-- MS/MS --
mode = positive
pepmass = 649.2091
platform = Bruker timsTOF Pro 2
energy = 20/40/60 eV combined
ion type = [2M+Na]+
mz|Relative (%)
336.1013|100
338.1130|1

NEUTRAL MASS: 313.1114
FORMULA: C18H16FNO3
PRECURSOR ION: C36H32F2N2NaO6+
